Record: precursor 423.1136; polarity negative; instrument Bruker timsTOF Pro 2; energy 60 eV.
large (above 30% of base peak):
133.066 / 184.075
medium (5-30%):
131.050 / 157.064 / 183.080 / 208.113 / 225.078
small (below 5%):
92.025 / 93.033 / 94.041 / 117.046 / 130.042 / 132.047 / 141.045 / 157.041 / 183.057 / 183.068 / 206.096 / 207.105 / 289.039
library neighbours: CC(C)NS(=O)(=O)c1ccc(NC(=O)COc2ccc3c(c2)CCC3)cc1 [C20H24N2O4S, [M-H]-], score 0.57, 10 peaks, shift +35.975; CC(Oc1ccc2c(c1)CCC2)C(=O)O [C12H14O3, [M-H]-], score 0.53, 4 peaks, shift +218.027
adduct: [M-H]-
neutral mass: 424.1205
candidate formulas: C21H20N4O4S (+0.8 ppm), C16H29ClF3O3PS (-1.6 ppm), C16H18ClF5N6 (+1.7 ppm), C15H31Cl2FN2O2S2 (+4.9 ppm); 242 CHNOPSFCl formulas within 10 ppm
formula: C21H20N4O4S
precursor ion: C21H19N4O4S-
fragments: 133.066 C9H9O-; 131.050 C9H7O-; 92.025 C4H2N3-
smiles: O=C(COc1ccc2c(c1)CCC2)Nc1ccc(S(=O)(=O)Nc2ncccn2)cc1
name: 2-(2,3-dihydro-1H-inden-5-yloxy)-N-{4-[(pyrimidin-2-yl)sulfamoyl]phenyl}acetamide
